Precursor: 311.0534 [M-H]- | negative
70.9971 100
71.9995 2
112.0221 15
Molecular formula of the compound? C13H16N2O3S2. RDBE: 7. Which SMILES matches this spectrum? Cc1nc(C)sc1S(=O)(=O)Nc1cc(CC)ccc1O. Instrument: Bruker timsTOF Pro 2. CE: 60 eV. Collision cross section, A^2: 167.3.
